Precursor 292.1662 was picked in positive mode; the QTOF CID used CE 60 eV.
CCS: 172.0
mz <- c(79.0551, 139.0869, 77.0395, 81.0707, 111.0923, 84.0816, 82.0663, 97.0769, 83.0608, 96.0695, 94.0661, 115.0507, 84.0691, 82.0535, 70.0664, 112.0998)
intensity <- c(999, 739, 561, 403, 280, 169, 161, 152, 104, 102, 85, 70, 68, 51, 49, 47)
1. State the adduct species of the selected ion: [M+H]+
2. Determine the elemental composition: C15H21N3O3
3. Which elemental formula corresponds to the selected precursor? C15H22N3O3+
4. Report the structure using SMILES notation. O=C(C(=O)N1CCC12CCC2)N1CCN(C2CC2)C(=O)C1
5. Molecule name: 1-{1-azaspiro[3.3]heptan-1-yl}-2-(4-cyclopropyl-3-oxopiperazin-1-yl)ethane-1,2-dione
